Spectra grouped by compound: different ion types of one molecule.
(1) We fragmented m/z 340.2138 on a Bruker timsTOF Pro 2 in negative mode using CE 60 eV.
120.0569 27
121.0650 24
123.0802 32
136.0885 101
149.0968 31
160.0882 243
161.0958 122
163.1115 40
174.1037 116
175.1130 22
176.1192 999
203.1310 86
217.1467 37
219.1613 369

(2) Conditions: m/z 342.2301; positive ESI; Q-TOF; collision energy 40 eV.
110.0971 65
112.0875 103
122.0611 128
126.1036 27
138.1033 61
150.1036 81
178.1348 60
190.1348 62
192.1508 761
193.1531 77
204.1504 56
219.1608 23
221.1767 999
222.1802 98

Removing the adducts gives 341.2211 from 340.2138 as [M-H]-; 341.2228 from 342.2301 as [M+H]+.
{"formula": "C19H27N5O", "fragments": "from the [M-H]- precursor, 219.1613 C12H19N4-; 176.1192 C10H14N3-; 174.1037 C10H12N3-; 160.0882 C9H10N3-; 136.0885 C7H10N3-", "smiles": "Cc1cc(C)c(C(=O)N2CC(c3nc(C(C)C)n[nH]3)C(C3CC3)C2)[nH]1"}
